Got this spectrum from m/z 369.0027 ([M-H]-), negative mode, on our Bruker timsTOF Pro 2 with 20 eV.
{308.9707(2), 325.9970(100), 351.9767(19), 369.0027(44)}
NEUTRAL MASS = 370.0099
FORMULA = C13H15BrN4O2S
GROUPS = amide, urea, piperidine, thiophene, aryl bromide
SMILES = NC(=O)NC1CCN(C(=O)c2cc3cc(Br)sc3[nH]2)CC1
